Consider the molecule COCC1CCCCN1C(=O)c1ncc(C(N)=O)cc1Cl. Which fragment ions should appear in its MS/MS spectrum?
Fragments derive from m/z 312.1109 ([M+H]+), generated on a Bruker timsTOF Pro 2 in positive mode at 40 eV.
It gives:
155.001; 100 (C6H4ClN2O+)
182.996; 38 (C7H4ClN2O2+)
111.995; 22 (C5H3ClN+)
280.086; 21 (C13H15ClN3O2+)
216.113; 6 (C12H14N3O+)
124.076; 6 (C7H10NO+)
81.070; 5 (C6H9+)
252.091; 4 (C12H15ClN3O+)
173.011; 3
Collision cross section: 170.1
